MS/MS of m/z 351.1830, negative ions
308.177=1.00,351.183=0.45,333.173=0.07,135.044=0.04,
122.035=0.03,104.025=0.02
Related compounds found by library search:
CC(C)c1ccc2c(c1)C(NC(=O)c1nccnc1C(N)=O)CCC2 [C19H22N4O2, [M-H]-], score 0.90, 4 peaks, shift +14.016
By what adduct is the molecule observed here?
[M-H]-
Formulas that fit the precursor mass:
C13H24N10S (-1.0 ppm), C20H24N4O2 (+1.0 ppm), C19H28O6 (+4.8 ppm); 40 CHNOPSFCl formulas within 10 ppm
Candidate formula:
C20H24N4O2
Assign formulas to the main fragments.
333.173 C20H21N4O-; 308.177 C19H22N3O-; 122.035 C5H4N3O-
Give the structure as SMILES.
NC(=O)c1nccnc1C(=O)NCC1(c2ccccc2)CCCCCC1
Which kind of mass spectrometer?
Bruker timsTOF Pro 2
Energy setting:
20 eV
Collision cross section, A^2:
189.6
